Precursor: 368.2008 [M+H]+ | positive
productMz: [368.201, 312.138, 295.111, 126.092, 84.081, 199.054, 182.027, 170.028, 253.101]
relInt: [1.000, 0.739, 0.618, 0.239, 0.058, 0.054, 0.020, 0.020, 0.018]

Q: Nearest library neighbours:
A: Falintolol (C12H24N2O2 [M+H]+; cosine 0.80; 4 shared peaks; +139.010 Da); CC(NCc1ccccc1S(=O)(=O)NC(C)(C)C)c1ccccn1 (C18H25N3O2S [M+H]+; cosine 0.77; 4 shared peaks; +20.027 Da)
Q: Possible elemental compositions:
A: C18H29N3O3S (+1.5 ppm), C16H34NO4PS (-3.0 ppm), C20H30ClNO3 (+5.7 ppm); 44 CHNOPSFCl formulas within 10 ppm
Q: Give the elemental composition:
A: C18H29N3O3S
Q: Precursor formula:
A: C18H30N3O3S+
Q: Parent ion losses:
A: C4H8 (butene) to 312.138
Q: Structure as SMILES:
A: CC(=O)N1CCC(NCc2ccccc2S(=O)(=O)NC(C)(C)C)CC1
Q: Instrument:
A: Bruker timsTOF Pro 2
Q: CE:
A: 20 eV
Q: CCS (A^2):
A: 189.4
